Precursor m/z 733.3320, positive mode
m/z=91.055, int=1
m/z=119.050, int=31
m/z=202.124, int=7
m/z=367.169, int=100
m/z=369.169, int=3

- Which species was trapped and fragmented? [2M+H]+
- Neutral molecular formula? C18H26N2O4S
- Molecular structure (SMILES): Cc1ccc(C(=O)N2CCC(NS(=O)(=O)CC3CCCO3)CC2)cc1
- Instrument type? Bruker timsTOF Pro 2
- Collision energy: 20/40/60 eV combined
- CCS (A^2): 266.7
